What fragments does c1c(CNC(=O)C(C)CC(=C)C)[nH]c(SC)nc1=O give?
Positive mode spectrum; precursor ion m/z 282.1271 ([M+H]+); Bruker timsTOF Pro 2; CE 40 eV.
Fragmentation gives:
m/z (Th),rel. int.,Ion
83.086,100,C6H11+
172.055,83,C6H10N3OS+
127.033,54,C5H7N2S+
124.051,36,C5H6N3O+
155.028,31,C6H7N2OS+
82.030,24,C4H4NO+
74.007,19,
91.033,19,
99.056,12,
143.028,7,C5H7N2OS+
109.090,7,C7H11N+
140.005,6,C5H4N2OS+
108.082,5,C7H10N+
94.066,5,C6H8N+
154.044,4,C6H8N3S+
96.056,4,C4H6N3+
